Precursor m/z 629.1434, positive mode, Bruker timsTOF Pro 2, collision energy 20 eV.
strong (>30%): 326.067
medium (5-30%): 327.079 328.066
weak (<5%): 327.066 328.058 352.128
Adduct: [2M+Na]+
Formula: C12H17NO6S
Fragments: 326.067 C12H17NNaO6S+
